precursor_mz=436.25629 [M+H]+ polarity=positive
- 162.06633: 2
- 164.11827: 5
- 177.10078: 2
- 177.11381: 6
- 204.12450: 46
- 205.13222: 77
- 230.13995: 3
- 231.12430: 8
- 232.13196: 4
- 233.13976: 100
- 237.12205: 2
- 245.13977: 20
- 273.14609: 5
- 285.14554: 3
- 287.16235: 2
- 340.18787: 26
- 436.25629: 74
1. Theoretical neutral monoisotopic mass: 435.2495
2. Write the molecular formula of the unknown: C22H29N9O
3. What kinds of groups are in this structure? amide, pyrrolidine
4. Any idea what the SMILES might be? CN(C(=O)c1ccc(N2CCCC2)nn1)C1CN(c2ccc3nnc(C(C)(C)C)n3n2)C1
5. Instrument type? Orbitrap ID-X
6. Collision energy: 20% (normalized)
